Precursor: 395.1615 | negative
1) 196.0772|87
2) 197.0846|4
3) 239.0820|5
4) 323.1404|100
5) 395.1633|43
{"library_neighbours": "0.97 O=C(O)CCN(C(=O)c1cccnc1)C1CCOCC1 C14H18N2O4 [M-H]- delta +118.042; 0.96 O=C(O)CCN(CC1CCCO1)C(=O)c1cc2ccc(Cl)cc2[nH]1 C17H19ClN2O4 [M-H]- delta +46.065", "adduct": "[M+CH3COO]-", "formula": "C20H20N2O3", "fragments": "323.1404 C19H19N2O3-, 197.0846 C13H11NO-, 196.0772 C13H10NO-", "rdbe": "12", "smiles": "Cc1ccc2c(CC(=O)NCc3cccc(C(N)=O)c3)coc2c1C", "instrument": "Bruker timsTOF Pro 2", "collision_energy": "stepped 20/40/60 eV", "ccs": "197.8"}
